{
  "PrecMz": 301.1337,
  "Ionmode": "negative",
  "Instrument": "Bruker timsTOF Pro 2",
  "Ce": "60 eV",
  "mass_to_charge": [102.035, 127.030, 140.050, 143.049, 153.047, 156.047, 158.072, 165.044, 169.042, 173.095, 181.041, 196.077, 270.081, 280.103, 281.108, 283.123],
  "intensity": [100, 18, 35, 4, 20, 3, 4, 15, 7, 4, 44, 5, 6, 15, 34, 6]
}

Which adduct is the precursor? [M-H]-
Neutral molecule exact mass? 302.1419
The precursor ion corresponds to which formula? C20H17N2O-
Which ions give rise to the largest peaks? 283.123 C20H15N2-; 169.042 C10H5N2O-; 165.044 C11H5N2-; 153.047 C10H5N2-; 143.049 C10H7O-; 140.050 C10H6N-; 127.030 C8H3N2-; 102.035 C7H4N-
Interpret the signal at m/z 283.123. C20H15N2-
Which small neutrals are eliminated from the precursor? H2O (water) to 283.123
Top-ranked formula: C20H18N2O
Ring/double-bond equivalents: 13
Substructures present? amide, nitrile, benzene ring
Structure, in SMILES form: C1CC1(NC(=O)c1ccc2c(c1)CCC2)c1cccc(C#N)c1
